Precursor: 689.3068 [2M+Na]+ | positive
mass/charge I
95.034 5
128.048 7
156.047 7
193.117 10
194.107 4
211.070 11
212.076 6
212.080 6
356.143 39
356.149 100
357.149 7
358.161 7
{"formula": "C19H19N5O", "precursor_ion": "C38H38N10NaO2+", "fragments": "356.149 C19H19N5NaO+", "smiles": "O=C(Cn1nnc2ccccc21)NCCCc1c[nH]c2ccccc12", "name": "2-(1H-1,2,3-benzotriazol-1-yl)-N-[3-(1H-indol-3-yl)propyl]acetamide", "instrument": "Bruker timsTOF Pro 2", "collision_energy": "60 eV", "ccs": "254.7"}
